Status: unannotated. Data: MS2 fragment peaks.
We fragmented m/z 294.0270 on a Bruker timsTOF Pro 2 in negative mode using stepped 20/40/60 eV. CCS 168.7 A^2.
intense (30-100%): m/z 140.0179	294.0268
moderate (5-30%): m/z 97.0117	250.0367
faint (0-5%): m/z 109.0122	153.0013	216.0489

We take [M-H]-, so the intact neutral weighs 294.0270 + 1.0073 = 295.0343 Da.
10 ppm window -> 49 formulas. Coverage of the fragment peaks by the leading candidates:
C10H14FNO4S2 -1.9 ppm, 89%
C13H13NO3S2 +2.0 ppm, 100%
C8H8F3N5O2S -2.7 ppm, 89%
C8H14ClN5OS2 +4.9 ppm, 89%
C9H13NO8S -6.5 ppm, 89%
Assigned: C13H13NO3S2; ppm error +2.0; rings + double bonds 8.
Identify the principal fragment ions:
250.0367 C12H12NOS2-, loss of carbon dioxide (CO2)
153.0013 C7H5O2S-, loss of C6H7NOS
140.0179 C6H6NOS-, loss of C7H6O2S
97.0117 C5H5S-, loss of C8H7NO3S
Answer: C13H13NO3S2, Cc1cscc1C(=O)NC(CC(=O)O)c1cccs1
